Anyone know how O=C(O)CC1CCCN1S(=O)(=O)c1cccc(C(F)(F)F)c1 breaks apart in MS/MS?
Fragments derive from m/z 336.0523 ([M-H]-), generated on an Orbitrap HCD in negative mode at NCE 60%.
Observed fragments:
large, >30%:
64.9698 [HO2S-], 145.0265 [C7H4F3-], 160.0374, 208.9883
medium, 5-30%:
63.9619 [O2S-], 161.0213, 223.9993
small, <5%:
91.9806 [CH2NO2S-], 148.0432 [C5H10NO2S-], 159.0424, 189.0162, 191.9857 [C7H3F3OS-], 292.0618 [C12H13F3NO2S-]
